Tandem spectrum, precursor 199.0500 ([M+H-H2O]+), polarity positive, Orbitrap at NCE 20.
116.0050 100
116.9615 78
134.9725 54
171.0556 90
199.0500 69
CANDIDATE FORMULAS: C9H10F2N2S (+0.1 ppm), C11H8N2O3 (-0.9 ppm), C8H12ClF3O (+1.9 ppm), C6H9ClN6O (+3.0 ppm); 5 CHNOPSFCl formulas within 5 ppm
FORMULA: C11H8N2O3
FRAGMENTS: 171.0556 C10H7N2O+
GROUPS: carboxylic acid; pyridine
SMILES: O=C(O)c1ccc(-c2ccccn2)[nH]c1=O
